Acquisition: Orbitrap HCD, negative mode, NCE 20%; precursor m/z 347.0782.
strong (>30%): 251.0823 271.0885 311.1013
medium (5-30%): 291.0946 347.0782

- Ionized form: [M+Cl]-
- Computed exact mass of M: 312.1086
- Empirical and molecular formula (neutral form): C15H15F3N2O2
- What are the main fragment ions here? 311.1013 C15H14F3N2O2-; 291.0946 C15H13F2N2O2-; 271.0885 C15H12FN2O2-
- Proposed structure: N#CCCCNC(=O)C1Cc2ccccc2OC1C(F)(F)F
